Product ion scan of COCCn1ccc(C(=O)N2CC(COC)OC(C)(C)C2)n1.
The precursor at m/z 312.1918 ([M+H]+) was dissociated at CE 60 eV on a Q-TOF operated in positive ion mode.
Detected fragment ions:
low abundance (≤ 5 %): 84.081. less abundant (5–30 %): 93.045,109.040,121.040. abundant (> 30 %): 95.025,153.067.
Ion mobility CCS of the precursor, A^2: 175.2
